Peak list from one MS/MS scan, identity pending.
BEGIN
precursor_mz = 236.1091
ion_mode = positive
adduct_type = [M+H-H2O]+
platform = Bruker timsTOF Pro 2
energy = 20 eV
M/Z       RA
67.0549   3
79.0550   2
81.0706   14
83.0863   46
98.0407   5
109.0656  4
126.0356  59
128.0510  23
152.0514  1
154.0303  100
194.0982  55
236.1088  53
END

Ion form [M+H-H2O]+; neutral M computed as 236.1091 + 17.0033 = 253.1124.
Formula: C13H16FNO3, +3.8 ppm, RDBE 6 (one of 15 candidates at 10 ppm).
The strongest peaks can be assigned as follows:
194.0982 C11H13FNO+, loss of C2H2O
154.0303 C7H5FNO2+, loss of C6H10
128.0510 C6H7FNO+, loss of C7H8O
126.0356 C6H5FNO+, loss of C7H10O
83.0863 C6H11+, loss of C7H4FNO2
Taken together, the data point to O=C(CC1(O)CCCC1)Nc1c(O)cccc1F (C13H16FNO3).
